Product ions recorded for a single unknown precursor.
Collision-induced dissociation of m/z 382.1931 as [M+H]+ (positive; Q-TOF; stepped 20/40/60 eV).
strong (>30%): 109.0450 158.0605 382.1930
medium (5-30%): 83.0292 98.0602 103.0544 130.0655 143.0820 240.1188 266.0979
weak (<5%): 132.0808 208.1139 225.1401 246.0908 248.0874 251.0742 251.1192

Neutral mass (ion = [M+H]+): 382.1931 - 1.0073 = 381.1858 Da.
Accurate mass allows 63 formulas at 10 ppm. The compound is C22H24FN3O2 (+1.5 ppm, 12 rings plus double bonds).
Formulas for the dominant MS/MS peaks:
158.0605 C10H8NO+, loss of C12H17FN2O
143.0820 C6H11N2O2+, loss of C16H14FN
130.0655 C9H8N+, loss of C13H17FN2O2
109.0450 C7H6F+, loss of C15H19N3O2; fluorobenzyl
103.0544 C8H7+, loss of C14H18FN3O2
Each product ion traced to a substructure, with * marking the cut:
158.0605 *C(=O)c1cc2ccc(C)cc2[nH]1
143.0820 *C(=O)NCC1CN(*)CCO1
130.0655 *c1cc2ccc(C)cc2[nH]1
109.0450 *Cc1ccc(F)cc1
Taken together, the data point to N-({4-[(4-fluorophenyl)methyl]morpholin-2-yl}methyl)-6-methyl-1H-indole-2-carboxamide (C22H24FN3O2; Cc1ccc2cc(C(=O)NCC3CN(Cc4ccc(F)cc4)CCO3)[nH]c2c1).
Stereochemistry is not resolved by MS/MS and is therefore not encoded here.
